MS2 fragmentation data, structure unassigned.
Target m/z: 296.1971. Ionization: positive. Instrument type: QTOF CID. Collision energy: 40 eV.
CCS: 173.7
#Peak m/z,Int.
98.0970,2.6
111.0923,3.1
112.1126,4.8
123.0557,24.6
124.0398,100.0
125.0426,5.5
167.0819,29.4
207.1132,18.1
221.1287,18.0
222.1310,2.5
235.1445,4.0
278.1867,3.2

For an [M+H]+ ion, the uncharged species has mass 296.1971 - 1.0073 = 295.1898 Da.
Searched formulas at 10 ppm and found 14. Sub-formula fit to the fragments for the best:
C15H25N3O3 +0.8 ppm, 96%
C8H25N9OS -1.5 ppm, 39%
C10H26ClN7O +3.7 ppm, 83%
C11H21N9O +9.9 ppm, 26%
With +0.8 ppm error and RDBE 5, C15H25N3O3 fits the fragments better than the alternatives.
Interpreting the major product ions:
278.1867 C15H24N3O2+, loss of water (H2O)
235.1445 C13H19N2O2+, loss of C2H7NO
221.1287 C12H17N2O2+, loss of C3H9NO
207.1132 C11H15N2O2+, loss of C4H11NO
167.0819 C8H11N2O2+, loss of C7H15NO
124.0398 C6H6NO2+, loss of C9H20N2O
123.0557 C6H7N2O+, loss of C9H19NO2
112.1126 C7H14N+, loss of C8H12N2O3
111.0923 C6H11N2+, loss of C9H15NO3
Fragment-to-structure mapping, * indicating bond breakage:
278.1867 *C(C)(C)CN1CCN(C(=O)c2ncoc2CC)C(C)C1
207.1132 *CCN(C(=O)c1ncoc1CC)C(C)C*
124.0398 *C(=O)c1ncoc1CC
123.0557 *C(=O)N1CCN(*)CC1C
These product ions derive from CCc1ocnc1C(=O)N1CCN(CC(C)(C)O)CC1C, molecular formula C15H25N3O3.
